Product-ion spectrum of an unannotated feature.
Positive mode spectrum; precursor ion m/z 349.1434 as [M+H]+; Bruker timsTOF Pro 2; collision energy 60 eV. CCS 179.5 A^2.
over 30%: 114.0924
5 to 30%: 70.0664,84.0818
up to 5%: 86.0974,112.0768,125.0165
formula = C17H21ClN4O2
smiles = O=C(Cc1ccccc1Cl)Nc1ccn(CCN2CCOCC2)n1
